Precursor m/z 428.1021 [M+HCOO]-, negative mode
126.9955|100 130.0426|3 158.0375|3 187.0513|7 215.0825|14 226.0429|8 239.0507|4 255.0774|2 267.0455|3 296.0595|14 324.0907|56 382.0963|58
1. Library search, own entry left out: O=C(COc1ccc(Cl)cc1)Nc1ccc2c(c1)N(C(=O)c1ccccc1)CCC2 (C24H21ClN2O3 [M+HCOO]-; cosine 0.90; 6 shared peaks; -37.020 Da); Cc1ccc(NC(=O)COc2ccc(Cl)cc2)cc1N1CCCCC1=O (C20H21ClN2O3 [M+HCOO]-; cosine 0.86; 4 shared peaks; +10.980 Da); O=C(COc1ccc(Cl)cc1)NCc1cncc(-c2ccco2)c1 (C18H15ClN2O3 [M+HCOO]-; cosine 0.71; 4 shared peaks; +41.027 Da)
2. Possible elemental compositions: C20H18ClN3O3 (+0.6 ppm), C10H21N7O5S2 (-1.7 ppm), C10H18F5N5O3S (-3.0 ppm), C19H23Cl2NO3 (-4.2 ppm); 66 CHNOPSFCl formulas within 5 ppm
3. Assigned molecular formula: C20H18ClN3O3
4. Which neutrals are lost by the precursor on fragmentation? CH2O2 (formic acid from the adduct) to 382.0963
5. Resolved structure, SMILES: CCOc1ccc(-c2cccc(NC(=O)COc3ccc(Cl)cc3)c2)nn1
6. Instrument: Orbitrap ID-X, MSn scans merged into one pseudo-MS2
7. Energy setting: merged NCE 15/20/40/60
